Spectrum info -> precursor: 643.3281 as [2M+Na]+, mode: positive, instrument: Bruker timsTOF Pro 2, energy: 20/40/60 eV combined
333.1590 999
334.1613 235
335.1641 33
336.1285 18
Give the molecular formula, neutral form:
C16H23FN2O3
What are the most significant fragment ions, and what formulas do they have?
333.1590 C16H23FN2NaO3+
